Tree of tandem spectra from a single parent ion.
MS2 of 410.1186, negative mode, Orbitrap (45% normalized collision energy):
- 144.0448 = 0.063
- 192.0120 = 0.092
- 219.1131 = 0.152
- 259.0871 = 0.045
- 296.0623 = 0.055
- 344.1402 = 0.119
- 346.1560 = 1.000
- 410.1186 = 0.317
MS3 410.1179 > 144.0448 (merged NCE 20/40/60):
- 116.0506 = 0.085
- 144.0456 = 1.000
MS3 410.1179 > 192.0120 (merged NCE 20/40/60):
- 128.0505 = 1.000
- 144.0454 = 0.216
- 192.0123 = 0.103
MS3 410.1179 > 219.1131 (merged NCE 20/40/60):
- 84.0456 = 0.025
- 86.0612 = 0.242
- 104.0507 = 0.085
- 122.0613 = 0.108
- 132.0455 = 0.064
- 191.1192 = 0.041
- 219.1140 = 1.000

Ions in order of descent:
C21H20N3O4S- -(C12H14N2O2)-> C9H6NO2S-
C21H20N3O4S- -(C9H5NO2S)-> C12H15N2O2-
Adduct: [M-H]-
Formula: C21H21N3O4S
Smiles: O=C(Cc1ccc(NS(=O)(=O)c2cccc3cccnc23)cc1)N1CCOCC1
